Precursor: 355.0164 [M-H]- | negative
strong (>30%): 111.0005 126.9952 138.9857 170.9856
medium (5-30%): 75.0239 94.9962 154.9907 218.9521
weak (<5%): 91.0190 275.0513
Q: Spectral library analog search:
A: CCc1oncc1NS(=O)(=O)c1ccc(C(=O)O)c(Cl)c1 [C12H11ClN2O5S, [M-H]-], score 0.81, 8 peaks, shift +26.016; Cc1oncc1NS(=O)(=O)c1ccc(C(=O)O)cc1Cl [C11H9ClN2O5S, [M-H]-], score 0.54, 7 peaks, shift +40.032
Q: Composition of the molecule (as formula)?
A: C14H13ClN2O5S
Q: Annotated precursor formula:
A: C14H12ClN2O5S-
Q: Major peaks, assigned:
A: 218.9521 C7H4ClO4S-; 154.9907 C7H4ClO2-; 138.9857 C6H3O2S-; 126.9952 C6H4ClO-; 111.0005 C6H4Cl-; 75.0239 C6H3-
Q: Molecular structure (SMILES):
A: c1(C2CC2)onc(C)c1NS(=O)(=O)c1ccc(C(=O)O)c(Cl)c1
Q: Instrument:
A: Bruker timsTOF Pro 2
Q: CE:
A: 40 eV
Q: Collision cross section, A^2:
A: 172.7
